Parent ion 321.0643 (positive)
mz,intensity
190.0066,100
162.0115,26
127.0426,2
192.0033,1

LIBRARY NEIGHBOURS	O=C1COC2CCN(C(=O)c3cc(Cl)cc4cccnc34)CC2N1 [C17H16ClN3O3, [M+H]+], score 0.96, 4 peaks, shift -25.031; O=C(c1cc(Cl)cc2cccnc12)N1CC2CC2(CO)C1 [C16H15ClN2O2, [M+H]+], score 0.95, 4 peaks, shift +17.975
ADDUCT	[M+H]+
FORMULA	C15H13ClN2O4
PRECURSOR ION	C15H14ClN2O4+
FRAGMENTS	190.0066 C10H5ClNO+, 162.0115 C9H5ClN+
SMILES	O=C(O)C1CN(C(=O)c2cc(Cl)cc3cccnc23)CCO1
INSTRUMENT	Bruker timsTOF Pro 2
COLLISION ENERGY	40 eV
CCS	165.7
